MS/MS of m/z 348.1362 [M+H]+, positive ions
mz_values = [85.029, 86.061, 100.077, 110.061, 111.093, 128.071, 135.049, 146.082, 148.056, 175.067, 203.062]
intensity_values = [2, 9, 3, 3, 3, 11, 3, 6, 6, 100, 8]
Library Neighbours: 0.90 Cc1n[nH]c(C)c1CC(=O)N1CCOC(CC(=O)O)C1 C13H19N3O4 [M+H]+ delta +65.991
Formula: C17H18FN3O4
Precursor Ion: C17H19FN3O4+
Fragments: 203.062 C11H8FN2O+; 175.067 C10H8FN2+; 146.082 C6H12NO3+; 128.071 C6H10NO2+; 86.061 C4H8NO+
Diagnostic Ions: 100.077 = methylene-morpholinium
Smiles: O=C(O)CC1CN(C(=O)Cc2ccn(-c3ccc(F)cc3)n2)CCO1
Name: 2-(4-{2-[1-(4-fluorophenyl)-1H-pyrazol-3-yl]acetyl}morpholin-2-yl)acetic acid
Instrument: Bruker timsTOF Pro 2
Collision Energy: 40 eV
Ccs: 183.5
